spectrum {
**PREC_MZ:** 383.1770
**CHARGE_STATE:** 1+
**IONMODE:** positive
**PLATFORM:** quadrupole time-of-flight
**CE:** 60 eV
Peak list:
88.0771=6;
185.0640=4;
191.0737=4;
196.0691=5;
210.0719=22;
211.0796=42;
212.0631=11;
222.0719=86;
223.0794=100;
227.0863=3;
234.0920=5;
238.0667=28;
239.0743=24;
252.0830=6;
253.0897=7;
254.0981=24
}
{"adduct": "[M+H]+", "neutral_mass": "382.1693", "precursor_ion": "C22H24FN2O3+", "fragments": "254.0981 C16H13FNO+, 238.0667 C15H9FNO+, 223.0794 C15H10FN+, 222.0719 C15H9FN+, 211.0796 C14H10FN+", "formula": "C22H23FN2O3", "rdbe": "12", "groups": "amide; methoxy; benzene ring; indole; morpholine; aryl fluoride", "smiles": "COc1ccc(-c2[nH]c3ccc(F)cc3c2CCC(=O)N2CCOCC2)cc1"}
